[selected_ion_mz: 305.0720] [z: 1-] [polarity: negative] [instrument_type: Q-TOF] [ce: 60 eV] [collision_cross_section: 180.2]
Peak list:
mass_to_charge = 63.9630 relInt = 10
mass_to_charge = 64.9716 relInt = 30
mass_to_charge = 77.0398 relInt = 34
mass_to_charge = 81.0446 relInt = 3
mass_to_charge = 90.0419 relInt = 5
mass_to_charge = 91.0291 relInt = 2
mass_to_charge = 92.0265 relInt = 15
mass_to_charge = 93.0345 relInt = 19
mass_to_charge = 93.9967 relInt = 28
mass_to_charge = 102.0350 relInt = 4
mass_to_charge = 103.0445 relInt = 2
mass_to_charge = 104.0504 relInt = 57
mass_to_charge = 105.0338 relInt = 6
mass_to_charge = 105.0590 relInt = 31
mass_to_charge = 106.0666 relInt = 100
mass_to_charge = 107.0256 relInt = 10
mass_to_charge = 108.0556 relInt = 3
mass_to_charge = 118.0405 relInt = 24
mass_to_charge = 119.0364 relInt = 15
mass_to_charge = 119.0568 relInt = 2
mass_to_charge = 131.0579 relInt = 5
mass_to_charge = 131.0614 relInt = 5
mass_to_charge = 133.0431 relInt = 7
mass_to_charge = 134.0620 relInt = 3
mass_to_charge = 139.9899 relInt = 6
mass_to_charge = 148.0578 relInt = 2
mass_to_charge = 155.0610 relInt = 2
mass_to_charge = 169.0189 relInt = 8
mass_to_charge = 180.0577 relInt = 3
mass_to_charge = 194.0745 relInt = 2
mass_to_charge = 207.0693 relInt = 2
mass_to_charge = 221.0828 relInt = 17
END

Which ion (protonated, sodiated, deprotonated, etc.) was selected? [M-H]-
Exact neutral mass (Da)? 306.0787
Neutral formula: C13H14N4O3S
Assigned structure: CNS(=O)(=O)c1ccc(C(=O)NCc2ncccn2)cc1
